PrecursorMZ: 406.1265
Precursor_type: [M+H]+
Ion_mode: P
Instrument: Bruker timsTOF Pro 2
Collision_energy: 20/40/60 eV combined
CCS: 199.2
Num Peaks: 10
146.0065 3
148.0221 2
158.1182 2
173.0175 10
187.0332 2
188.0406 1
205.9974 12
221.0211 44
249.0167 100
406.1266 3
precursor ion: C19H24N3O3S2+
formula: C19H23N3O3S2
rdbe: 10
groups: ester, amide, thioether, piperidine, thiophene, pyrimidine
smiles: CCOC(=O)C1CCN(C(=O)CSc2ncnc3sc4c(c23)CCC4)CC1
